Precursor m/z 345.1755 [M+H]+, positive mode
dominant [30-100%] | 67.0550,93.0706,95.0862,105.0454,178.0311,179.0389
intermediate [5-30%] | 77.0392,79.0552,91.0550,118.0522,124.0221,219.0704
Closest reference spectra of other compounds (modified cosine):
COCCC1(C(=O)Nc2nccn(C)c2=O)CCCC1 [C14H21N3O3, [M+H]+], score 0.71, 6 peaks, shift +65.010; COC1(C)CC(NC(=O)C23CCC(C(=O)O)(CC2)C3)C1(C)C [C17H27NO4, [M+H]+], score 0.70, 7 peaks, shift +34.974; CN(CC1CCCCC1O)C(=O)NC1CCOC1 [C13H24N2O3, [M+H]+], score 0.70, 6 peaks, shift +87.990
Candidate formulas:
C18H30ClO2P (+3.0 ppm), C18H24N4OS (+3.3 ppm), C13H30FN2O3PS (-4.8 ppm), C12H27Cl2FN6 (+7.0 ppm); 49 CHNOPSFCl formulas within 10 ppm
Determine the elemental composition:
C18H24N4OS
Functional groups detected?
methoxy; thioether; pyridine
Enter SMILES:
C=CCn1c(SCC2(COC)CCCC2)nnc1-c1cccnc1
Instrument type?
Bruker timsTOF Pro 2
Collision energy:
60 eV
Collision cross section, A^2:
183.5
